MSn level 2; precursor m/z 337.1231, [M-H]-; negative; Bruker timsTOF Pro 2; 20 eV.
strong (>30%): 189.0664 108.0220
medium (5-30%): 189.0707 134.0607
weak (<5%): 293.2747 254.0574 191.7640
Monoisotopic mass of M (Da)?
338.1300
Formulas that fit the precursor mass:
C16H22N2O4S (+1.0 ppm), C19H19ClN4 (+1.6 ppm), C11H20ClF5N4 (+2.1 ppm), C14H25ClFN2O2P (-6.6 ppm); 66 CHNOPSFCl formulas within 10 ppm
Anyone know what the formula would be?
C16H22N2O4S
Annotated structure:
CNC(=O)c1ccc(CNC(=O)C(C)(C)S(=O)(=O)C2CC2)cc1
Molecule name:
4-{[2-(cyclopropanesulfonyl)-2-methylpropanamido]methyl}-N-methylbenzamide
